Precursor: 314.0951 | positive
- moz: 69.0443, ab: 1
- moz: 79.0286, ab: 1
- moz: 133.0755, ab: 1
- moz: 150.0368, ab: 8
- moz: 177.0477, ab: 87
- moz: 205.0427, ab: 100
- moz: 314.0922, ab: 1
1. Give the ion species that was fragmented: [M+H]+
2. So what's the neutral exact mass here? 313.0885
3. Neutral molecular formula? C16H15N3O2S
4. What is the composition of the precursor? C16H16N3O2S+
5. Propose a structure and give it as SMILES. Cc1cc(C)c2c(N)c(C(=O)Nc3cccc(O)c3)sc2n1
6. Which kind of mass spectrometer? Orbitrap ID-X
7. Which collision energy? NCE 45
